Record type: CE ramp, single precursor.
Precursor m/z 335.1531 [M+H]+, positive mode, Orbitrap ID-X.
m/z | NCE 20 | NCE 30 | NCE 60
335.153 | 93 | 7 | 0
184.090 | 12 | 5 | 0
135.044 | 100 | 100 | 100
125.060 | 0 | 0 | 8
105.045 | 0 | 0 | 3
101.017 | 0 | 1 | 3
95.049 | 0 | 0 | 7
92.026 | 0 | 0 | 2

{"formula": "C16H22N4O2S", "smiles": "CCCCn1c(CNC(=O)c2ccc(OC)cc2)nnc1SC"}
